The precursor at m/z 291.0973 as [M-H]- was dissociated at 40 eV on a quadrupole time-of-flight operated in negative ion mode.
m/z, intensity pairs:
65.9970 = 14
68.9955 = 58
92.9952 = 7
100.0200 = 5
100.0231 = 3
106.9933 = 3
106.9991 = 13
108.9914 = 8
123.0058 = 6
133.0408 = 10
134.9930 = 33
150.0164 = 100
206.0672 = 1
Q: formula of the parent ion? C12H14F3N2O3-
Neutral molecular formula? C12H15F3N2O3
How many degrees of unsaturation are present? 5
Which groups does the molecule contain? amide, trifluoromethyl
Best-matching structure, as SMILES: FC(F)(F)c1onc(C)c1C(=O)NCC1(C)CCOC1
